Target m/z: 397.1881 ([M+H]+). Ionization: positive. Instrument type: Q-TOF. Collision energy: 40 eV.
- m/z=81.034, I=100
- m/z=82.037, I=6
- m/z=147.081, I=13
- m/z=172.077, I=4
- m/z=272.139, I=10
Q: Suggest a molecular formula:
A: C21H24N4O4
Q: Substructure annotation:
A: amide, benzene ring, furan
Q: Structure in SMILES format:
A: CCn1c(C2OCCC2c2ccccc2)nn(CC(=O)NCc2ccco2)c1=O
